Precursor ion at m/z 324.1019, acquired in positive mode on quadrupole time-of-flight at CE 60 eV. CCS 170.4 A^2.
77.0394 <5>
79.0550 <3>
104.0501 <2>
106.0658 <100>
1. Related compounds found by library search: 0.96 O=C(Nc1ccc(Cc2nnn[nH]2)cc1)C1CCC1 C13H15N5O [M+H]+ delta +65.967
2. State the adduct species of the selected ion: [M+H]+
3. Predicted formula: C14H17N3O4S
4. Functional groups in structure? carboxylic acid, aniline nitrogen, sulfonamide, benzene ring, imidazole
5. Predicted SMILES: CCC(Cc1ccc(NS(=O)(=O)c2c[nH]cn2)cc1)C(=O)O
